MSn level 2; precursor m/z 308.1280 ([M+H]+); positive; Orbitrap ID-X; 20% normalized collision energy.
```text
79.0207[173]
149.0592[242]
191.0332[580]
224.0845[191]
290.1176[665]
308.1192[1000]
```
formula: C19H17NO3
fragments: 290.1176 C19H16NO2+
neutral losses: H2O (water) to 290.1176
smiles: c1(=O)oc(C(=O)Nc2c(C)cc(C)cc2C)cc2ccccc12
